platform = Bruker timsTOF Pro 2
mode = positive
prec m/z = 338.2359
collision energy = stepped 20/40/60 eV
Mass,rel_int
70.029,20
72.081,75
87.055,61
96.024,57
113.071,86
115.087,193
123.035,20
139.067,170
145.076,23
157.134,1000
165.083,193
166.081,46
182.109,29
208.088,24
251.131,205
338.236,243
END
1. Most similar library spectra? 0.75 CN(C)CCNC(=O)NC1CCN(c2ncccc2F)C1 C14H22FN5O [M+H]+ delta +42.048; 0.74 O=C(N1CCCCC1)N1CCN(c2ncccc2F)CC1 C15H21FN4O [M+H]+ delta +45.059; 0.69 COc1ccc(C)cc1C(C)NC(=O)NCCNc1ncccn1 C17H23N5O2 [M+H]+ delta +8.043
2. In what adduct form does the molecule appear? [M+H]+
3. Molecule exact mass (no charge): 337.2278
4. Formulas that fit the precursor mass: C19H32ClN3 (+0.4 ppm), C15H33FN3O2P (-2.4 ppm), C17H28FN5O (+2.5 ppm), C18H37Cl2N (-5.0 ppm), C14H32FN5OS (-7.5 ppm); 15 CHNOPSFCl formulas within 10 ppm
5. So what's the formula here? C17H28FN5O
6. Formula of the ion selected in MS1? C17H29FN5O+
7. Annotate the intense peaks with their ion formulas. 251.131 C12H16FN4O+; 165.083 C9H10FN2+; 157.134 C8H17N2O+; 139.067 C7H8FN2+; 115.087 C5H11N2O+; 113.071 C5H9N2O+; 87.055 C3H7N2O+; 72.081 C4H10N+
8. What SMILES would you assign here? CCN(CCNC(=O)N1CCN(c2ncccc2F)CC1)C(C)C
